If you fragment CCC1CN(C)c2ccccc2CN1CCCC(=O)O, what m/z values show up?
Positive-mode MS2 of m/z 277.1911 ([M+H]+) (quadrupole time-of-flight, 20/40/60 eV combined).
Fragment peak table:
Abundant	277.1918 / 134.0969 / 176.1441 / 162.1281 / 156.1023
Less abundant	118.0655 / 174.1278 / 132.0811
